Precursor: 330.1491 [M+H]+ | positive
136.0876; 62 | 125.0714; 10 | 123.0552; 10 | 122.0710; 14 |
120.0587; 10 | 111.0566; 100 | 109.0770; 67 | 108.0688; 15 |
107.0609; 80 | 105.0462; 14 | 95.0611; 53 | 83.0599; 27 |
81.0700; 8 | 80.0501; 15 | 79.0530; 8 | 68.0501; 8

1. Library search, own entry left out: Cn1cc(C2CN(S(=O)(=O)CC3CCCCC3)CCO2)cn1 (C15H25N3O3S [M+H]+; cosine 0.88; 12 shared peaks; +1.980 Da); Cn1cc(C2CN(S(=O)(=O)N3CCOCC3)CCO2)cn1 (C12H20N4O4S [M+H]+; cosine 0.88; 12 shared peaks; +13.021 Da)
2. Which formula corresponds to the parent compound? C14H23N3O4S
3. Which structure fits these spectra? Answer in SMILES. O1CCC(CS(=O)(=O)N2CCOC(c3cnn(C)c3)C2)CC1
4. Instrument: Bruker timsTOF Pro 2
5. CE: 60 eV
6. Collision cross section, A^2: 180.2
